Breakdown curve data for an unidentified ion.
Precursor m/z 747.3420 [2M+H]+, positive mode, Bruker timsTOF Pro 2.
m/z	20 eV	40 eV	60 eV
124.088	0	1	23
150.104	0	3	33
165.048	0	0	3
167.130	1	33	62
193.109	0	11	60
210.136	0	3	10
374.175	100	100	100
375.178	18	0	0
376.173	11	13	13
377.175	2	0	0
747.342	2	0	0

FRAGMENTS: 374.175 C19H25ClN5O+, 167.130 C8H15N4+, 124.088 C6H10N3+
FORMULA: C19H24ClN5O
SMILES: O=C(NC(C)c1nnc2n1CCCC2)NC1CCCc2ccc(Cl)cc21
